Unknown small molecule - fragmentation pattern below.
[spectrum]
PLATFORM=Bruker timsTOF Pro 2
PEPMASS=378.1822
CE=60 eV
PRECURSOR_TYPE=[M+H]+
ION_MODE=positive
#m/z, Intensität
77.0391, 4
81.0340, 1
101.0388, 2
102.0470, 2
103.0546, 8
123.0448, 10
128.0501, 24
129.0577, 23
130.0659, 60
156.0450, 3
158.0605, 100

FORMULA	C22H23N3O3
SMILES	Cc1cc(C(=O)NC2CCN(C(=O)c3cccc4ncccc34)CC2)c(C)o1
